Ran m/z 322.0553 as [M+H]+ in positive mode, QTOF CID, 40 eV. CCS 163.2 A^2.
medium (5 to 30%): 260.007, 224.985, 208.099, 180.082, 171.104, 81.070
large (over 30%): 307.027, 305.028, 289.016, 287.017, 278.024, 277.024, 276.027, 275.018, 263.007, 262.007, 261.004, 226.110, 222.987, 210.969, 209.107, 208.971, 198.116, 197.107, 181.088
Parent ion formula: C14H17BrN3O+. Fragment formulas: 305.028 C14H14BrN2O+, 276.027 C13H13BrN2+, 198.116 C13H14N2+. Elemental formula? C14H16BrN3O. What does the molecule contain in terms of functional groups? amide; aniline nitrogen; nitrile; benzene ring; piperidine; aryl bromide. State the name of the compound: 2-[1-(4-bromo-2-cyanophenyl)piperidin-3-yl]acetamide. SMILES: N#Cc1cc(Br)ccc1N1CCCC(CC(N)=O)C1.
